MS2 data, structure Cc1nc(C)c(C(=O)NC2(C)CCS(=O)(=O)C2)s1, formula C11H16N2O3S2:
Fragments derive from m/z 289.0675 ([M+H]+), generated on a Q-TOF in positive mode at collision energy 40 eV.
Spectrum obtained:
73.0110 110 C3H5S+
112.0217 161 C5H6NS+
114.0378 931 C5H8NS+
127.0453 72
140.0172 732 C6H6NOS+
157.0434 999 C6H9N2OS+
197.0750 107 C9H13N2OS+
289.0681 120 C11H17N2O3S2+
Collision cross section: 165.2
